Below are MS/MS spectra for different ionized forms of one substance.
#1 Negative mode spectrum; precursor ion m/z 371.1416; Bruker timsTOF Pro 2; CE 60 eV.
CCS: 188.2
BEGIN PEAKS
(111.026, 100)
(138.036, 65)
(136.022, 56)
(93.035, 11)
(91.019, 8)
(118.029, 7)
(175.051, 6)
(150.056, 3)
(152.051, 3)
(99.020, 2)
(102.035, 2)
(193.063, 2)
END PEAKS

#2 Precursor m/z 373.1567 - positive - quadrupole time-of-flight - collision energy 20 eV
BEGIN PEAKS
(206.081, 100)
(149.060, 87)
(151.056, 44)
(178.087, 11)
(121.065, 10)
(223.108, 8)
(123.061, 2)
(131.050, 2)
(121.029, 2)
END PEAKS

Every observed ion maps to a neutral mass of 372.1489 from 371.1416 as [M-H]-; 372.1494 from 373.1567 as [M+H]+.
1. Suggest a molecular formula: C20H21FN2O4
2. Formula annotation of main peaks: from the [M-H]- precursor, 138.036 C7H5FNO-, 136.022 C7H3FNO-, 118.029 C7H4NO-, 111.026 C6H4FO-, 91.019 C6H3O-
3. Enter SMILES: c12c(F)cccc1C(NC(=O)CNC(=O)c1ccccc1OCC)CCO2
4. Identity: 2-[(2-ethoxyphenyl)formamido]-N-[(4S)-8-fluoro-3,4-dihydro-2H-1-benzopyran-4-yl]acetamide
